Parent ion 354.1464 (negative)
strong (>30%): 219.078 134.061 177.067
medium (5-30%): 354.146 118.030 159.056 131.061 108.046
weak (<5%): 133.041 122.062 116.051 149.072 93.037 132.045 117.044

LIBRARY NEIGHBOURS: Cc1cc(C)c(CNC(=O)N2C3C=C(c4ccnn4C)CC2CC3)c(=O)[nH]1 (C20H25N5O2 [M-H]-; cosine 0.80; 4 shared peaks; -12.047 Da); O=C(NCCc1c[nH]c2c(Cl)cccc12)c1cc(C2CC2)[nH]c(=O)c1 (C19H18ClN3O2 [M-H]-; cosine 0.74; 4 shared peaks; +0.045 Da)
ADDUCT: [M-H]-
CANDIDATE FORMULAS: C19H21N3O4 (+1.3 ppm), C14H21F4N3O3 (+5.0 ppm), C12H26N3O7P (+8.0 ppm); 60 CHNOPSFCl formulas within 10 ppm
FORMULA: C19H21N3O4
FRAGMENTS: 219.078 C11H11N2O3-, 177.067 C9H9N2O2-, 159.056 C9H7N2O-, 134.061 C8H8NO-, 118.030 C7H4NO-
NAME: 4-acetyl-N-[(4,6-dimethyl-2-oxo-1,2-dihydropyridin-3-yl)methyl]-3,4-dihydro-2H-1,4-benzoxazine-2-carboxamide
SMILES: CC(=O)N1CC(C(=O)NCc2c(C)cc(C)[nH]c2=O)Oc2ccccc21
INSTRUMENT: Bruker timsTOF Pro 2
COLLISION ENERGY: stepped 20/40/60 eV
CCS: 183.7
